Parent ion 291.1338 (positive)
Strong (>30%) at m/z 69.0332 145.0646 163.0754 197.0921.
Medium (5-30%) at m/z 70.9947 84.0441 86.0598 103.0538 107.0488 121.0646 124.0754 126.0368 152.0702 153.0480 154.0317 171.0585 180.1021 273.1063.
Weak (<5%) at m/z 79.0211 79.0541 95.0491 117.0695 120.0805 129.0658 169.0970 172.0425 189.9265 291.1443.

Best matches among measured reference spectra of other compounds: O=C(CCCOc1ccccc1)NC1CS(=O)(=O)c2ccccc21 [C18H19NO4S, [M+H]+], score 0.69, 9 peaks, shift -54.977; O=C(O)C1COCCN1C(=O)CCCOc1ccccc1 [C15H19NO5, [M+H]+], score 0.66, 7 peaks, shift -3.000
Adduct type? [M+H]+
What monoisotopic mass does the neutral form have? 290.1267
Possible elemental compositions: C15H18N2O4 (-0.5 ppm), C10H19ClN6O2 (+2.5 ppm), C10H18F4N2O3 (+4.0 ppm), C12H19FN2O5 (-4.4 ppm); 15 CHNOPSFCl formulas within 5 ppm
MolecularFormula: C15H18N2O4
Structure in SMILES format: c1cccc(OCCCC(=O)NC2CCC(=O)NC2=O)c1
Instrument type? Orbitrap ID-X
Which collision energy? NCE 20/30/60 merged
